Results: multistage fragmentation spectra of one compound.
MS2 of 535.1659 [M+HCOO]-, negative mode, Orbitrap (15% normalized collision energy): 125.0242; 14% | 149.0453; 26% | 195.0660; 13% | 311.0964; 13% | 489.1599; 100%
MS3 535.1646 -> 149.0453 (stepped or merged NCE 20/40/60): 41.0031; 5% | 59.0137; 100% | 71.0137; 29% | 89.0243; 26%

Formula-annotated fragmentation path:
C22H31O15- -(C17H22O10)-> C5H9O5-
Q: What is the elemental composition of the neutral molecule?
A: C21H30O13
Q: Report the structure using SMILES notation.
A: C=CC1C(OC2OC(COC3OCC(O)(CO)C3O)C(O)C(O)C2O)OC=C2C(=O)OCCC21
Q: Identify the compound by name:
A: 6'-O-beta-D-Apiofuranosylsweroside
